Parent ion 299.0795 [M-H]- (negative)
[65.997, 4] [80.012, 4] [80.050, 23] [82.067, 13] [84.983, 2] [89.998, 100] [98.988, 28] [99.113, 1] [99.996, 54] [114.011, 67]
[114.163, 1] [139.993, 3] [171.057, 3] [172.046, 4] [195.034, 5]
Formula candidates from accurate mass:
C13H17ClN2O4 (-3.0 ppm), C12H20ClF2O2P (+3.4 ppm), C9H21ClN4OS2 (+7.5 ppm), C8H21N4O2PS2 (+8.1 ppm), C11H22ClFN2S2 (-9.7 ppm); 49 CHNOPSFCl formulas within 10 ppm
Which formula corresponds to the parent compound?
C13H17ClN2O4
Major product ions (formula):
114.011 C5H5ClN-, 99.996 C4H3ClN-, 98.988 C4H2ClN-, 89.998 C5NO-, 80.050 C5H6N-
Write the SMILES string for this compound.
c1(C(=O)N2CCCC2(COC)C(=O)O)cc(Cl)cn1C
Instrument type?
Bruker timsTOF Pro 2
Collision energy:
60 eV
Collision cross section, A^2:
165.2
